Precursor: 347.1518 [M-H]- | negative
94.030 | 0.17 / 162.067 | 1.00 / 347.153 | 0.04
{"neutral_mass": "348.1586", "formula": "C20H20N4O2", "fragments": "162.067 C8H8N3O-; 94.030 C5H4NO-", "smiles": "Cc1ccc(C(=O)Nc2[nH]nc(C3CC3)c2C)cc1Oc1ccncc1", "instrument": "Bruker timsTOF Pro 2", "collision_energy": "40 eV", "ccs": "196.5"}
